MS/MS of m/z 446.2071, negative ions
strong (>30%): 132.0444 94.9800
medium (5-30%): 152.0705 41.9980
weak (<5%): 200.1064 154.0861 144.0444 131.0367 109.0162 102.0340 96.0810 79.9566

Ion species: [M-H]-. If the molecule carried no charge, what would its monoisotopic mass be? 447.2158. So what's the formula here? C26H29N3O4. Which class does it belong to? Organic acids and derivatives > Carboxylic acids and derivatives. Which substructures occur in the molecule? ester, amide, lactam, methoxy, benzene ring, indole. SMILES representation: COC(=O)C(Cc1c[nH]c2ccccc12)NC(=O)C(CC(C)C)N1Cc2ccccc2C1=O. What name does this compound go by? EiM08-03966. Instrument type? Orbitrap ID-X. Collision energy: 60% (normalized).
